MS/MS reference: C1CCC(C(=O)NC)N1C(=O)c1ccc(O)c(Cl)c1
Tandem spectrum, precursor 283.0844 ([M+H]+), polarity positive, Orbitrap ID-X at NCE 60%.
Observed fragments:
154.9891|100.0 70.0648|36.2 98.9993|15.5 145.0048|4.5
